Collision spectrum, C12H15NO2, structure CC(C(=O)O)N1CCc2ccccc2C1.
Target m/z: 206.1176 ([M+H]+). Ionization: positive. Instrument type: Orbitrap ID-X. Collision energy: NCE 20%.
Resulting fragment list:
mz	rel_int
74.060	3
102.055	17
160.112	50
206.118	100
